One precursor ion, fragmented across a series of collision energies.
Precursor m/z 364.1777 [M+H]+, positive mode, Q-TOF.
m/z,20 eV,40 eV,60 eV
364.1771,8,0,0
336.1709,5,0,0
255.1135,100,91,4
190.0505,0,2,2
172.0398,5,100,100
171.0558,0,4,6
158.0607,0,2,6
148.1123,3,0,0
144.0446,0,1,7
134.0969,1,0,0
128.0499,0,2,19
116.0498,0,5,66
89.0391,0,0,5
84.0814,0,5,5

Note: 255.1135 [C15H15N2O2+] is the top peak at low CE, replaced by 172.0398 [C10H6NO2+] once the energy is high.
1. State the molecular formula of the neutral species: C20H21N5O2
2. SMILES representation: O=C(c1cc2ccccc2[nH]c1=O)N1CCCC1Cn1cc(C2CC2)nn1
